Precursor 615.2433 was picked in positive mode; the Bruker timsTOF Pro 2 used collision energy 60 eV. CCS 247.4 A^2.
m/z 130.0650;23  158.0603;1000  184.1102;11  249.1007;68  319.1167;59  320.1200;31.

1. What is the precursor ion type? [2M+Na]+
2. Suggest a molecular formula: C16H16N4O2
3. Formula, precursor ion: C32H32N8NaO4+
4. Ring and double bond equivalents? 11
5. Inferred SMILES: Cn1ccc2c(C(=O)NC(c3ncon3)C3CC3)cccc21
6. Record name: N-[cyclopropyl(1,2,4-oxadiazol-3-yl)methyl]-1-methyl-1H-indole-4-carboxamide
